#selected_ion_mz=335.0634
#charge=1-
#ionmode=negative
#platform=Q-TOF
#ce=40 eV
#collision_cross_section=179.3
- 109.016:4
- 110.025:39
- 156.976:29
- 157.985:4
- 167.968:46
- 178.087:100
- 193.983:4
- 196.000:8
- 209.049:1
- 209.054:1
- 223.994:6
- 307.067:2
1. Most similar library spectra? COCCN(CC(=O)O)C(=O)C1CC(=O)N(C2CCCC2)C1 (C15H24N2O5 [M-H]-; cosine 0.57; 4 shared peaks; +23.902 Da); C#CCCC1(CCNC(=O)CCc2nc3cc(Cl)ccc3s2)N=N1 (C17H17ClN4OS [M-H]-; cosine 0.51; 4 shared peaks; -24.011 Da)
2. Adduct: [M-H]-
3. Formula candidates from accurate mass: C16H17ClN2O2S (+2.2 ppm), C14H22ClO3PS (-2.7 ppm), C11H17FN4O3S2 (-5.8 ppm), C12H23Cl2FO3S (-6.6 ppm); 111 CHNOPSFCl formulas within 10 ppm
4. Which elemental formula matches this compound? C16H17ClN2O2S
5. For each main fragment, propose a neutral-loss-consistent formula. 178.087 C10H12NO2-; 167.968 C7H3ClNS-; 110.025 C5H4NO2-
6. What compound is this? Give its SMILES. O=C1CCC2(C(=O)NC3CCCC3)Sc3ccc(Cl)cc3N12
7. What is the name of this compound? 11-chloro-N-cyclopentyl-3-oxo-7-thia-2-azatricyclo[6.4.0.0,2,6]dodeca-1(12),8,10-triene-6-carboxamide
